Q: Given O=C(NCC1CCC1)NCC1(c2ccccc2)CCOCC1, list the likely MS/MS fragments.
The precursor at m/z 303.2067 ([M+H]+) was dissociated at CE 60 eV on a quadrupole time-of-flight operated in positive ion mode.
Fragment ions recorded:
peaks = {
    65.039: 3,
    91.055: 100,
    105.070: 5,
    115.055: 15,
    116.062: 8,
    117.070: 6,
    127.055: 10,
    128.062: 34,
    129.070: 39,
    131.086: 8,
    141.071: 10,
    142.078: 13
}
